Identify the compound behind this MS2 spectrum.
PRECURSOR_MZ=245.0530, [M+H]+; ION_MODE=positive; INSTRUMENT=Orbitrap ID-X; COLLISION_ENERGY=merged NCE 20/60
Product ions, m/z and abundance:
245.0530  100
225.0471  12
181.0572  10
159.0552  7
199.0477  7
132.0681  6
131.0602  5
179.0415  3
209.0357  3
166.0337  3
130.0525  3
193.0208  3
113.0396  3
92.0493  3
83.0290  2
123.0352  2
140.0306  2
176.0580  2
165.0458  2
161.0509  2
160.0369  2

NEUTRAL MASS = 244.0460
PRECURSOR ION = C10H8F3N2O2+
FRAGMENTS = 225.0471 C10H7F2N2O2+, 199.0477 C9H6F3N2+, 181.0572 C9H7F2N2+, 179.0415 C9H5F2N2+, 159.0552 C9H7N2O+, 132.0681 C8H8N2+, 131.0602 C8H7N2+
NEUTRAL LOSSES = FH (hydrogen fluoride) to 225.0471, CH2O2 (formic acid (or H2O + CO)) to 199.0477
FORMULA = C10H7F3N2O2
RDBE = 7
GROUPS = carboxylic acid, benzene ring, imidazole, trifluoromethyl
SMILES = C(F)(F)(F)c1nc2cc(C(=O)O)ccc2n1C
